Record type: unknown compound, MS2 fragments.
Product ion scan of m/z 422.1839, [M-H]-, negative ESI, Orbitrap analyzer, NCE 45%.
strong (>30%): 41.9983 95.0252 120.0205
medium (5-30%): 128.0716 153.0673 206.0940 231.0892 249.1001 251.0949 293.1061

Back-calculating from [M-H]-, 422.1839 + 1.0073 yields a neutral mass of 423.1912 Da.
Mass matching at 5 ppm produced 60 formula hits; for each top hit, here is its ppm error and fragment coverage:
C22H25N5O4 +1.2 ppm, 100%
C19H26FN5O5 -1.5 ppm, 100%
C20H30N3O5P -2.7 ppm, 100%
Parsimony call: C22H25N5O4 (+1.2 ppm, RDBE 13) beats C19H26FN5O5, which covers the fragments equally but needs more heteroatom kinds.
Fragment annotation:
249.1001 C11H13N4O3-, loss of C11H11NO
231.0892 C11H11N4O2-, loss of C11H13NO2
206.0940 C10H12N3O2-, loss of C12H12N2O2
153.0673 C7H9N2O2-, loss of C15H15N3O2
120.0205 C5H2N3O-, loss of C17H22N2O3
95.0252 C4H3N2O-, loss of C18H21N3O3
41.9983 CNO-, loss of C21H24N4O3; cyanate
Putative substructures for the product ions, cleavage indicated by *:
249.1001 *NC(=O)C1CCCCN1C(=O)c1ccc(=O)[nH]n1
206.0940 *C1CCCCN1C(=O)c1ccc(=O)[nH]n1
153.0673 *NC(=O)C1CCCCN1C(*)=O
95.0252 *c1ccc(=O)[nH]n1
These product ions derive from CC(=O)N1CCC(NC(=O)C2CCCCN2C(=O)c2ccc(=O)[nH]n2)c2ccccc21, molecular formula C22H25N5O4.
